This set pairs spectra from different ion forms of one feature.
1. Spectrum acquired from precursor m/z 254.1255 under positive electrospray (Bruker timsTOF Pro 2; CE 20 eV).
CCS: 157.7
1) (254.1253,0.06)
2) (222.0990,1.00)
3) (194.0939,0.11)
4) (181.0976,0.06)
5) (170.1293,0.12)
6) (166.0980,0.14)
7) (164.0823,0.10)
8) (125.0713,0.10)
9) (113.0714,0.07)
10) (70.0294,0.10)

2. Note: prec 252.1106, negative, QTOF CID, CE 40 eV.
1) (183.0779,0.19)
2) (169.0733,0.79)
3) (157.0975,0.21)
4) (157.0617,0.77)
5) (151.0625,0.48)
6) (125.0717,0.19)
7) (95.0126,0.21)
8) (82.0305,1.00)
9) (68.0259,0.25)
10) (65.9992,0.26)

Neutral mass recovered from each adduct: 253.1182 from 254.1255 as [M+H]+; 253.1179 from 252.1106 as [M-H]-.
Top-ranked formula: C10H15N5O3. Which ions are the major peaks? from the [M+H]+ precursor, 222.0990 C9H12N5O2+, 125.0713 C6H9N2O+, 113.0714 C5H9N2O+, 70.0294 C3H4NO+. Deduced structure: COCCN1CCN(C(=O)c2c[nH]nn2)CC1=O.
